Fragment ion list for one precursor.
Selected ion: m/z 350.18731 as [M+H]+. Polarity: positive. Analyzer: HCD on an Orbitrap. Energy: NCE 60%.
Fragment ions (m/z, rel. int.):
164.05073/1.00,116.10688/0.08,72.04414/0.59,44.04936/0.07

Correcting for [M+H]+, the parent compound comes out at 350.18731 - 1.0073 = 349.1800 Da.
21 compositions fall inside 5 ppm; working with C18H24FN3O3 (-0.4 ppm; RDBE 8).
So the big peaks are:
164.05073 C9H7FNO+, loss of C9H18N2O2
116.10688 C6H14NO+, loss of C12H11FN2O2
72.04414 C3H6NO+, loss of C15H19FN2O2
44.04936 C2H6N+, loss of C16H19FN2O3
Explained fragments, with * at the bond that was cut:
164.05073 *C1CC(=O)Nc2cc(F)ccc21
116.10688 *N1CCOC(C)(C)C1
72.04414 *CCNC(*)=O
The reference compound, CC1(C)CN(CCNC(=O)C2CC(=O)Nc3cc(F)ccc32)CCO1, has the formula C18H24FN3O3.
